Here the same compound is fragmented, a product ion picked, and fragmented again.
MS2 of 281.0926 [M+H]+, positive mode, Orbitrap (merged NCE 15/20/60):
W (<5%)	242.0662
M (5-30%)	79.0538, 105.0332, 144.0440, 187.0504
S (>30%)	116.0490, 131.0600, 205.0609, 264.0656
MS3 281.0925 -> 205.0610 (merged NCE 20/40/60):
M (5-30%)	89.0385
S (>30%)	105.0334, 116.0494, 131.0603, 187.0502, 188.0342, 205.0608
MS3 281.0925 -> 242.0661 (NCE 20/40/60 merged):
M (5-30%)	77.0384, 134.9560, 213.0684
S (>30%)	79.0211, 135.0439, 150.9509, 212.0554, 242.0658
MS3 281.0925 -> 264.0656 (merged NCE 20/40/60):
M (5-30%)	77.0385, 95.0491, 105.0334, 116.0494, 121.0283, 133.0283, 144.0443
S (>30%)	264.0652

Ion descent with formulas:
C16H13N2O3+ -(C6H4)-> C10H9N2O3+
C16H13N2O3+ -(H3N)-> C16H10NO3+
1. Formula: C16H12N2O3
2. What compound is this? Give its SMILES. NC(=O)c1nc(-c2ccccc2)oc1Oc1ccccc1
